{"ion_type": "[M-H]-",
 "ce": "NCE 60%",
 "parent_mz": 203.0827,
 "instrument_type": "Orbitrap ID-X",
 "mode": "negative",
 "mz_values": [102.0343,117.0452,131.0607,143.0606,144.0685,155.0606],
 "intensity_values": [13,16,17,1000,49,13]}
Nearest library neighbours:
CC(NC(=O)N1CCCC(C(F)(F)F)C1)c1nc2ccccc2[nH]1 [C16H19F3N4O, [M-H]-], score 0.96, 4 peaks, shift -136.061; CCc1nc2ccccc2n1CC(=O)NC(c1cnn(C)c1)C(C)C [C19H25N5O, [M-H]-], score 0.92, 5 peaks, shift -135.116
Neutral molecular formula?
C11H12N2O2
Top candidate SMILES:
CCc1nc2ccccc2n1CC(=O)O
